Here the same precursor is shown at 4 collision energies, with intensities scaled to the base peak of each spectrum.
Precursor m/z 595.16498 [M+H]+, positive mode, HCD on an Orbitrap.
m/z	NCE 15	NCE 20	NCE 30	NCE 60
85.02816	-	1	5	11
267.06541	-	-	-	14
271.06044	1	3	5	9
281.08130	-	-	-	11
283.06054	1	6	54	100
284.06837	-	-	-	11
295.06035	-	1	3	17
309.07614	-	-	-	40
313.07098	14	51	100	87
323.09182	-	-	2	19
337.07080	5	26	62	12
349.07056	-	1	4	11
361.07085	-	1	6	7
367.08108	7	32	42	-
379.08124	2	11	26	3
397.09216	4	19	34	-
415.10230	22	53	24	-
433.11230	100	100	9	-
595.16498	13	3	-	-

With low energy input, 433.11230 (C21H21O10+) is the prominent product ion; with high energy input, 283.06054 (C16H11O5+) is.
1. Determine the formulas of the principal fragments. 433.11230 C21H21O10+; 415.10230 C21H19O9+; 397.09216 C21H17O8+; 379.08124 C21H15O7+; 367.08108 C20H15O7+; 349.07056 C20H13O6+; 337.07080 C19H13O6+; 313.07098 C17H13O6+
2. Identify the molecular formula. C27H30O15
3. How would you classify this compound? Phenylpropanoids and polyketides / Flavonoids
4. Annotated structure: O=c1cc(-c2ccc(O)cc2)oc2cc(O)c(C3OC(CO)C(O)C(O)C3OC3OC(CO)C(O)C(O)C3O)c(O)c12
5. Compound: Meloside A
